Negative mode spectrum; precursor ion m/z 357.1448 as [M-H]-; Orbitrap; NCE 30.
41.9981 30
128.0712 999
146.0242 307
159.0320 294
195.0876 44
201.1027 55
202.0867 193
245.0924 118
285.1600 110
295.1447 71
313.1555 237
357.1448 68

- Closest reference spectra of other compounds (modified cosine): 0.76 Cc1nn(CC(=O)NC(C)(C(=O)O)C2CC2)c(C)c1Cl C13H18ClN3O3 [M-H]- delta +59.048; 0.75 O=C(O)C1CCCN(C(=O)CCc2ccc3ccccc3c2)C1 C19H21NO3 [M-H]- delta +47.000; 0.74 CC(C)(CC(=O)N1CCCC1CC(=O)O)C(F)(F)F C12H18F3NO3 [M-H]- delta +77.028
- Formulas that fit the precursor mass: C15H26F3O4P (0.0 ppm), C13H31N2O3PS2 (+2.0 ppm), C19H22N2O5 (-2.2 ppm), C13H27ClN2O7 (+3.9 ppm); 35 CHNOPSFCl formulas within 5 ppm
- Anyone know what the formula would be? C19H22N2O5
- Rings/DBs: 10
- Contained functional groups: carboxylic acid, amide, imide, benzene ring, pyrrolidine
- Top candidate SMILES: CC(C)C(C(=O)N1CCC(C)(C(=O)O)C1)N1C(=O)c2ccccc2C1=O
